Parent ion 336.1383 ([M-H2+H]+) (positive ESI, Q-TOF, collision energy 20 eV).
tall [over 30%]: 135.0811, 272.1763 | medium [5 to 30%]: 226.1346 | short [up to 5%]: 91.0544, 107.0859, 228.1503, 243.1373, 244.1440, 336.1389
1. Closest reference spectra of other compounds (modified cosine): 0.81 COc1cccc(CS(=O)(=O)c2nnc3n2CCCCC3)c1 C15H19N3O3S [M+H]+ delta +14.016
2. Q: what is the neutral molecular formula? C16H23N3O3S
3. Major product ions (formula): 272.1763 C16H22N3O+, 228.1503 C14H18N3+, 226.1346 C14H16N3+
4. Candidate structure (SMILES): c1cccc(C(=O)N2CCCC(N3CCCS3(=O)=O)C2)c1NC
